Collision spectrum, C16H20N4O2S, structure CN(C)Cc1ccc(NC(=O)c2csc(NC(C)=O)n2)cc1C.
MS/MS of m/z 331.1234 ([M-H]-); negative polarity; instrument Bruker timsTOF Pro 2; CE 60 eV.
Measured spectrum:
65.0148 <10>
70.9824 <46>
71.9907 <17>
81.9750 <58> <C3NS->
82.0292 <17>
83.0246 <100>
99.0016 <34> <C3H3N2S->
107.0251 <59>
118.0660 <6> <C8H8N->
130.0671 <8> <C9H8N->
141.0146 <10> <C5H5N2OS->
143.0758 <15>
144.0693 <42>
145.0781 <7> <C9H9N2->
187.1234 <6>
188.1193 <6>
